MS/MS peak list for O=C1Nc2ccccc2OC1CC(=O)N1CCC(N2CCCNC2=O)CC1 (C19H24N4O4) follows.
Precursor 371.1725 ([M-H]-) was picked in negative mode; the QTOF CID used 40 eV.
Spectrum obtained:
118.030; 999 C7H4NO-
144.045; 384 C9H6NO-
188.036; 224 C10H6NO3-
96.010; 51 C4H2NO2-
134.027; 51
245.087; 34
